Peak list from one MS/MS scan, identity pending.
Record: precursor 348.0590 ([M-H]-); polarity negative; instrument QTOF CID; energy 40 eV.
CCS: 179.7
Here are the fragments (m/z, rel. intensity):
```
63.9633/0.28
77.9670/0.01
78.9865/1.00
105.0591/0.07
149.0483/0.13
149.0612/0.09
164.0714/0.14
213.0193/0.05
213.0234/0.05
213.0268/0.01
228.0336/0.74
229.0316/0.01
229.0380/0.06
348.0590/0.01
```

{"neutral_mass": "349.0654", "precursor_ion": "C13H18NO6S2-", "fragments": "228.0336 C9H10NO4S-; 78.9865 CH3O2S-; 63.9633 O2S-", "formula": "C13H19NO6S2", "rdbe": "5", "groups": "ester, methoxy, sulfonamide, benzene ring", "smiles": "COC(=O)c1ccc(C)c(S(=O)(=O)NCCCS(C)(=O)=O)c1"}
